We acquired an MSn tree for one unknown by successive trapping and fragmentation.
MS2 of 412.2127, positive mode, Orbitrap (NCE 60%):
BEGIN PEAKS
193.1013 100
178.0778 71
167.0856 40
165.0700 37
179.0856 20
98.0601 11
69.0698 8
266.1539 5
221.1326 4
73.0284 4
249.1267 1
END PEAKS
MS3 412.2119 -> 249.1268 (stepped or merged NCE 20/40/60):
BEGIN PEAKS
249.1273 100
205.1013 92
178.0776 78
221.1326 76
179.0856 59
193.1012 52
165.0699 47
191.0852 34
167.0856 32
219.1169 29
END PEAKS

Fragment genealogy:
C24H30NO5+ -(C6H13NO4)-> C18H17O+
Which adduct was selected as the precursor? [M+H]+. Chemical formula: C24H29NO5. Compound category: Benzene and substituted derivatives / Biphenyls and derivatives. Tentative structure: CCOC(=O)C(C)CC(Cc1ccc(-c2ccccc2)cc1)NC(=O)CCC(=O)O. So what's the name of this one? Sacubitril.
